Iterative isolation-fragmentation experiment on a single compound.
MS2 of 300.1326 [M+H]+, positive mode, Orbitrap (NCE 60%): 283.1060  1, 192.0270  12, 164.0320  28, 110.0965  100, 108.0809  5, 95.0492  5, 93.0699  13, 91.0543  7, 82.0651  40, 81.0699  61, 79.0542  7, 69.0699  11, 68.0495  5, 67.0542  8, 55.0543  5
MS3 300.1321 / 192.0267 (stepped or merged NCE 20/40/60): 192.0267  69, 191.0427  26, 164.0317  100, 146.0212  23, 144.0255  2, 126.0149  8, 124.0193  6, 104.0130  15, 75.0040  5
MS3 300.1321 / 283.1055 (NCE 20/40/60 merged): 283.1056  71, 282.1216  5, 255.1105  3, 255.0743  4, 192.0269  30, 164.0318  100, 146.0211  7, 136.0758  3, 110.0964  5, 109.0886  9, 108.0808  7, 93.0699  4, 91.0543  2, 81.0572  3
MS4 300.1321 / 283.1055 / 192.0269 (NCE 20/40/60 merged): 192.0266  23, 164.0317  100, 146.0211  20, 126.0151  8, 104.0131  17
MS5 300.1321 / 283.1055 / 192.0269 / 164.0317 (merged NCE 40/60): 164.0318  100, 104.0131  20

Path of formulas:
C14H17F3N3O+, minus H3N gives C14H14F3N2O+
Q: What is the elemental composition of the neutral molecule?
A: C14H16F3N3O
Q: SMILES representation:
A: O=C(NC12CCCC1NCC2)c1cc(C(F)(F)F)ccn1
